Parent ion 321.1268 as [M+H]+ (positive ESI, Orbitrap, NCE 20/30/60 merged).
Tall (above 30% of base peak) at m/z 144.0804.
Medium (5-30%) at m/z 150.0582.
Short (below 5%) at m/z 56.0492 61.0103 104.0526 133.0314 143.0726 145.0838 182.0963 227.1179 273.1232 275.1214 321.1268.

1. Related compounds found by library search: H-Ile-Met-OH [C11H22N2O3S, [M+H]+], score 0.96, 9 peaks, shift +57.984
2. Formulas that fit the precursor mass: C16H20N2O3S (+0.2 ppm), C24H16O (-1.8 ppm), C9H20N8OS2 (-2.0 ppm), C14H22FO5P (+2.0 ppm); 29 CHNOPSFCl formulas within 5 ppm
3. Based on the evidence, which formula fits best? C16H20N2O3S
4. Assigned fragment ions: 150.0582 C5H12NO2S+, 144.0804 C10H10N+, 104.0526 C4H10NS+
5. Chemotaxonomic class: Organic acids and derivatives / Carboxylic acids and derivatives
6. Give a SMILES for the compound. c1cccc2[nH]c(C)c(CC(=O)NC(CCSC)C(=O)O)c12
